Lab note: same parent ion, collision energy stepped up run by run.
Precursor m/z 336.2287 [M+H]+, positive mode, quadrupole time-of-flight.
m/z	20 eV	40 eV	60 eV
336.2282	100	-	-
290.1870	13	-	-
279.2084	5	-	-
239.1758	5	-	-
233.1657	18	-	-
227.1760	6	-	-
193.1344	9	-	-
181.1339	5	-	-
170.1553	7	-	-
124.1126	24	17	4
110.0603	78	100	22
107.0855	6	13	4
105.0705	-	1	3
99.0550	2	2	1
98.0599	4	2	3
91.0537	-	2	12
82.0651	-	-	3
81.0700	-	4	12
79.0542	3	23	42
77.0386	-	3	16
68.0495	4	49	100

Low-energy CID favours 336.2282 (C18H30N3O3+), whereas high-energy CID favours 68.0495 (C4H6N+).
Question: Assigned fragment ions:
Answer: 290.1870 C16H24N3O2+; 124.1126 C8H14N+; 110.0603 C6H8NO+; 107.0855 C8H11+; 91.0537 C7H7+; 81.0700 C6H9+; 79.0542 C6H7+; 77.0386 C6H5+
Question: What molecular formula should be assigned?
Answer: C18H29N3O3
Question: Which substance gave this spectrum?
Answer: 1-[(3,5-dimethyl-1,2-oxazol-4-yl)methyl]-3-{3-ethoxyspiro[3.4]octan-1-yl}-1-methylurea
Question: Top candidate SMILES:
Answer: C1CCCC12C(NC(=O)N(C)Cc1c(C)noc1C)CC2OCC
